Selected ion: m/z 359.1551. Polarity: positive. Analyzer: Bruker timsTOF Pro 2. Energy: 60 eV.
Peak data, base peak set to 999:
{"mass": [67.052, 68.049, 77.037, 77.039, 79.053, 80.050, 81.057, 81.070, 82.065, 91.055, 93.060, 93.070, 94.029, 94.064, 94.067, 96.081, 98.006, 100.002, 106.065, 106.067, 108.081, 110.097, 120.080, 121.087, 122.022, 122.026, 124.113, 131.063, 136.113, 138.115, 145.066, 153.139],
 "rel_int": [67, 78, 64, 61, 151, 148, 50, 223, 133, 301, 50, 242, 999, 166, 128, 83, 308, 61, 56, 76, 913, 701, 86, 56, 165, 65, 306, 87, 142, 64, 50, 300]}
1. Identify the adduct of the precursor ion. [M+H]+
2. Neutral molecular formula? C18H22N4O2S
3. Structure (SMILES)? CN(Cc1nccs1)C1CC12CCN(C(=O)c1ncccc1O)CC2
